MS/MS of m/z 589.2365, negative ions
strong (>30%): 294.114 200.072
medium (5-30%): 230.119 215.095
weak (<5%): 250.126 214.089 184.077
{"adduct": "[2M-H]-", "formula": "C15H18FNO4", "groups": "carboxylic acid; amide; methoxy; benzene ring; piperidine; aryl fluoride", "name": "1-(2-fluoro-4-methoxybenzoyl)-3-methylpiperidine-2-carboxylic acid", "smiles": "COc1ccc(C(=O)N2CCCC(C)C2C(=O)O)c(F)c1", "instrument": "Bruker timsTOF Pro 2", "collision_energy": "stepped 20/40/60 eV", "ccs": "228.6"}
